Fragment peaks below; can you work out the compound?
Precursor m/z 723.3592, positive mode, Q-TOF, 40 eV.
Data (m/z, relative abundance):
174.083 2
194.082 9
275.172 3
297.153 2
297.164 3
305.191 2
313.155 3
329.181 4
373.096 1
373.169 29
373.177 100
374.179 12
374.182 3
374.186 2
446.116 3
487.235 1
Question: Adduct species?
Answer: [2M+Na]+
Question: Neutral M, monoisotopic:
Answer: 350.1842
Question: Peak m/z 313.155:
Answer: C18H21N2O3+
Question: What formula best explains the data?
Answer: C18H26N2O5
Question: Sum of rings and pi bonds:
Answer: 7
Question: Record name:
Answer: 2-(methoxymethyl)-1-({[(4-methoxyphenyl)methyl](methyl)carbamoyl}methyl)pyrrolidine-2-carboxylic acid
Question: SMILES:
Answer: c1cc(CN(C)C(=O)CN2CCCC2(COC)C(=O)O)ccc1OC
